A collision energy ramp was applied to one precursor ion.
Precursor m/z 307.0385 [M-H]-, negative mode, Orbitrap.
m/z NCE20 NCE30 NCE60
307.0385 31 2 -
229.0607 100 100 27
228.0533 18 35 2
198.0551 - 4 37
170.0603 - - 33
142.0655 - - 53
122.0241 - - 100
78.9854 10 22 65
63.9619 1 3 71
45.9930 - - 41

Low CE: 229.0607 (C12H9N2O3-) most intense. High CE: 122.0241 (C6H4NO2-) most intense.
What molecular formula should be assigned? C13H12N2O5S
Which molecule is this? nimesulide
Identify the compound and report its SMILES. c1(Oc2cc([N+](=O)[O-])ccc2NS(C)(=O)=O)ccccc1
